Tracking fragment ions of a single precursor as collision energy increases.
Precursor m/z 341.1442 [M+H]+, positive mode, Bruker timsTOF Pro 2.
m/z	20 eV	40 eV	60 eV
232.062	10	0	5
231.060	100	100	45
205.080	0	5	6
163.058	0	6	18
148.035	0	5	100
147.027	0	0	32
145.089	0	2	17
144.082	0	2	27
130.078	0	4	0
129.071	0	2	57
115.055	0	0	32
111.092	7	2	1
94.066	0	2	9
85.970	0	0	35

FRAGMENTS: 231.060 C12H11N2OS+
FORMULA: C18H20N4OS
SMILES: Cc1ccc(-c2cnc(NC(=O)NCCn3cccc3)s2)c(C)c1
